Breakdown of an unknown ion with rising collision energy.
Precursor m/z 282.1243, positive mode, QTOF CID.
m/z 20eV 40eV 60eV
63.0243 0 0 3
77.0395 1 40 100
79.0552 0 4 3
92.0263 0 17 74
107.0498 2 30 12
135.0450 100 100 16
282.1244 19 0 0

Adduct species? [M+H]+. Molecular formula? C16H15N3O2. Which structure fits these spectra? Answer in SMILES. CCc1cccnc1-c1noc(-c2ccc(OC)cc2)n1.
